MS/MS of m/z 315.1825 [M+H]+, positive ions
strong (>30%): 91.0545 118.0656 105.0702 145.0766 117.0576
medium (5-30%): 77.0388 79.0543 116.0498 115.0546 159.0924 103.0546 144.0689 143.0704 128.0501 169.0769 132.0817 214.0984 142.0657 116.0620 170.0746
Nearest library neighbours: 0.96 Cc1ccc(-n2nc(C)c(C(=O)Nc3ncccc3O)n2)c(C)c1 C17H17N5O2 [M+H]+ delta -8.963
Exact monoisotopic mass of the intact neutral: 314.1743
Candidate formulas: C17H22N4O2 (+3.0 ppm), C14H26ClF3N2 (+5.0 ppm), C13H28ClFN2O3 (-6.4 ppm); 28 CHNOPSFCl formulas within 10 ppm
Top-ranked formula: C17H22N4O2
Proposed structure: Cc1ccc(-n2nc(C)c(C(=O)N3CCOCC3C)n2)c(C)c1
Best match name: 4-[2-(2,4-dimethylphenyl)-5-methyl-2H-1,2,3-triazole-4-carbonyl]-3-methylmorpholine
Which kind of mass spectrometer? Bruker timsTOF Pro 2
CE: 60 eV
CCS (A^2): 178.6
